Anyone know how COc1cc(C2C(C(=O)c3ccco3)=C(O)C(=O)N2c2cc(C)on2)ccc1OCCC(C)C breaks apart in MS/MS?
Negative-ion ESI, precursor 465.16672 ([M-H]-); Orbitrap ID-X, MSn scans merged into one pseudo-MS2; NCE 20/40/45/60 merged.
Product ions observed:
213.05474 100
227.03386 92
199.03915 63
465.16495 44 C25H25N2O7-
171.04445 30
143.04969 29 C10H7O-
117.03421 22 C8H5O-
313.14289 22 C19H21O4-
198.03135 21
183.04424 19
214.06229 16
145.02894 14
197.02351 11
115.05494 11 C9H7-
226.02606 10
135.00766 10 C7H3O3-
